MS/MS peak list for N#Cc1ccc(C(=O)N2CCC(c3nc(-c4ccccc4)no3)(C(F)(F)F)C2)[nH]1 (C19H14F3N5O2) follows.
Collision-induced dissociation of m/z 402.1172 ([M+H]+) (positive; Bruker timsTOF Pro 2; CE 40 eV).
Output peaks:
strong (>30%): 119.0245 146.0420 244.0887
medium (5-30%): 118.0471 131.0611 145.0404 166.0482 264.0946
weak (<5%): 91.0292 98.0403 126.0353 127.0439 235.0690 284.1028
